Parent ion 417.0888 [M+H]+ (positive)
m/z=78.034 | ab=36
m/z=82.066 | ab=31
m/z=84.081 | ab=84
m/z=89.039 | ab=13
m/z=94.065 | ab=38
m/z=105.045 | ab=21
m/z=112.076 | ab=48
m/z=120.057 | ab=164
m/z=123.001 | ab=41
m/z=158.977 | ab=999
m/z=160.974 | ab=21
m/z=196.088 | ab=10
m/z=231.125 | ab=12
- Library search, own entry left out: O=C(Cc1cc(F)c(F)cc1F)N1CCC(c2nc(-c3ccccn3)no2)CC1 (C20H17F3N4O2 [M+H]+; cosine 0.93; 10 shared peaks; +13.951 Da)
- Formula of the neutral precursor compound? C20H18Cl2N4O2
- MS2 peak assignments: 158.977 C7H5Cl2+, 123.001 C7H4Cl+, 112.076 C6H10NO+, 94.065 C6H8N+, 84.081 C5H10N+, 82.066 C5H8N+, 78.034 C5H4N+
- Groups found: amide, benzene ring, pyridine, piperidine, aryl chloride
- Structure, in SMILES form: C1CC(c2nc(-c3ccccn3)no2)CCN1C(=O)Cc1c(Cl)cccc1Cl
- Instrument: Bruker timsTOF Pro 2
- Energy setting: 60 eV
- Collision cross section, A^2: 181.3
